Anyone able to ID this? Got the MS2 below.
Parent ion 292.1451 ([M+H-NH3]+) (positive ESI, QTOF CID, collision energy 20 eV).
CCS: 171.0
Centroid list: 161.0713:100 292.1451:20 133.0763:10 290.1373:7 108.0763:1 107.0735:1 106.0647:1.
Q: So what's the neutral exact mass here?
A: 308.1637
Q: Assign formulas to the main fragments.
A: 161.0713 C9H9N2O+; 133.0763 C8H9N2+
Q: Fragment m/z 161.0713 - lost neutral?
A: C9H9N
Q: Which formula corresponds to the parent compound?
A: C18H20N4O
Q: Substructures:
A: amide; primary amine; benzene ring; pyrimidine
Q: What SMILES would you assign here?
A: Cc1ncc(C(=O)NC2Cc3ccccc3C2N)c(C2CC2)n1
